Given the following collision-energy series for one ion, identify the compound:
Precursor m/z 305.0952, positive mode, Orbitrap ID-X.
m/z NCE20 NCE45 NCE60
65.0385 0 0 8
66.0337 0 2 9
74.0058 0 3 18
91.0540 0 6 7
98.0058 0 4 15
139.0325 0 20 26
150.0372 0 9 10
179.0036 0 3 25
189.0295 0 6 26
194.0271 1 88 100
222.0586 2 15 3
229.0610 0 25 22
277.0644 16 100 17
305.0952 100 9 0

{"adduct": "[M+H]+", "fragments": "277.0644 C13H13N2O3S+; 229.0610 C12H9N2O3+; 139.0325 C6H7N2S+", "formula": "C15H16N2O3S", "smiles": "CCOC(=O)c1ccc(Oc2cc(C)nc(SC)n2)cc1", "name": "ethyl 4-(6-methyl-2-methylsulfanylpyrimidin-4-yl)oxybenzoate"}
